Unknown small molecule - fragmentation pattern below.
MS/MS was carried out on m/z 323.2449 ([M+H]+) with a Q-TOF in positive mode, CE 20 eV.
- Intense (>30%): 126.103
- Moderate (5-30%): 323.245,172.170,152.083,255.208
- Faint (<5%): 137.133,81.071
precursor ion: C17H31N4O2+
formula: C17H30N4O2
rdbe: 5
groups: alcohol, urea, pyrazole
smiles: CC(Cn1cccn1)NC(=O)NC(C(C)C)C1(CO)CCCC1
name: 1-{1-[1-(hydroxymethyl)cyclopentyl]-2-methylpropyl}-3-[1-(1H-pyrazol-1-yl)propan-2-yl]urea
